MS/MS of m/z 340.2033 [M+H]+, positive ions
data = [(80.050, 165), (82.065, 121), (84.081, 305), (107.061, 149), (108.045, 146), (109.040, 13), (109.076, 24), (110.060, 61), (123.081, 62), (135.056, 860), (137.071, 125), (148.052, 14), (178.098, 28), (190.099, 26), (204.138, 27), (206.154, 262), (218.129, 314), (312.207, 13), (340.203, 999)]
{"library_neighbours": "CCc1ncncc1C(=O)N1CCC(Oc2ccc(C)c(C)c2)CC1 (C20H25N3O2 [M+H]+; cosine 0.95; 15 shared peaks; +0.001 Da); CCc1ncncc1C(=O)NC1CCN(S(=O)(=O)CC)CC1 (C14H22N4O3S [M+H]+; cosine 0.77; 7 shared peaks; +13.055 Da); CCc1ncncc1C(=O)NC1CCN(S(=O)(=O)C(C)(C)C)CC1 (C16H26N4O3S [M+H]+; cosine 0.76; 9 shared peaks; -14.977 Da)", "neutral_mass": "339.1947", "candidate_formulas": "C12H27ClFN7O (+3.1 ppm), C20H25N3O2 (+4.0 ppm), C15H25F4N3O (+7.8 ppm), C25H25N (-7.9 ppm); 27 CHNOPSFCl formulas within 10 ppm", "formula": "C20H25N3O2", "precursor_ion": "C20H26N3O2+", "diagnostic_ions": "84.081 = tetrahydropyridinium (piperidine type)", "rdbe": "10", "smiles": "CCc1ncncc1C(=O)N1CCC(Oc2cc(C)ccc2C)CC1", "instrument": "Bruker timsTOF Pro 2", "collision_energy": "20/40/60 eV combined", "ccs": "191.2"}
